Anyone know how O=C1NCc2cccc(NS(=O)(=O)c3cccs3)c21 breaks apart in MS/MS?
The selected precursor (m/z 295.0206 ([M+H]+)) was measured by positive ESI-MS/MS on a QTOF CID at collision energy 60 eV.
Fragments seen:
+++ (>30%): 147.056 [C8H7N2O+]; 120.069 [C7H8N2+]; 93.058 [C6H7N+]; 119.061 [C7H7N2+]; 92.050 [C6H6N+]; 129.046 [C8H5N2+]
++ (5-30%): 104.050 [C7H6N+]; 102.035 [C7H4N+]; 120.046 [C7H6NO+]; 77.039 [C6H5+]; 82.996 [C4H3S+]; 78.035
CCS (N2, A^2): 156.1
